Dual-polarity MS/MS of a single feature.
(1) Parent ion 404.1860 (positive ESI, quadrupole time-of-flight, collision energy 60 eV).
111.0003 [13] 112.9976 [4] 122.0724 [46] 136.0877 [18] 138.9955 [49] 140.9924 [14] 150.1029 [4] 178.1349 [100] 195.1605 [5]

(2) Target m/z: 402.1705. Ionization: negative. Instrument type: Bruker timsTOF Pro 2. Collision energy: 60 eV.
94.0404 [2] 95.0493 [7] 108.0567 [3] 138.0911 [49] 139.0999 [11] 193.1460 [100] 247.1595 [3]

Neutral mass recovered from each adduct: 403.1787 from 404.1860 as [M+H]+; 403.1778 from 402.1705 as [M-H]-.
What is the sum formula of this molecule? C20H26ClN5O2
Major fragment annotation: from the [M+H]+ precursor, 195.1605 C10H19N4+; 150.1029 C8H12N3+; 138.9955 C7H4ClO+; 136.0877 C7H10N3+; 111.0003 C6H4Cl+
Which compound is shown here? 3-[(4-chlorophenyl)formamido]-N-(3-{5H,6H,7H,8H,9H-[1,2,4]triazolo[4,3-a]azepin-3-yl}propyl)propanamide
Inferred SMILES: O=C(CCNC(=O)c1ccc(Cl)cc1)NCCCc1nnc2n1CCCCC2
